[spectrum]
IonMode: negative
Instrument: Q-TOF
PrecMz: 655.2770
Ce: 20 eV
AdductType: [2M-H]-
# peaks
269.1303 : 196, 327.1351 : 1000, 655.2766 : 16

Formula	C18H20N2O4
Smiles	Cc1cc(C(=O)NC(C)c2cccnc2)cc(C)c1OCC(=O)O
